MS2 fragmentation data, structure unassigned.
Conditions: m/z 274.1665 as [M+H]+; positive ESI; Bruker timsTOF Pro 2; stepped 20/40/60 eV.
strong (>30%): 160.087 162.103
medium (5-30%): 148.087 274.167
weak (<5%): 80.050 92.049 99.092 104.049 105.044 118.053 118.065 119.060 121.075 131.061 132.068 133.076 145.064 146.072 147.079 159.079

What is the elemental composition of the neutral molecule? C14H19N5O
What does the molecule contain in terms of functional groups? lactam; tertiary amine; pyridine; piperazine; pyrazole
Structure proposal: Cc1nn(C)c2ncc(CN3CC(=O)NC(C)C3)cc12
State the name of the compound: 4-({1,3-dimethyl-1H-pyrazolo[3,4-b]pyridin-5-yl}methyl)-6-methylpiperazin-2-one
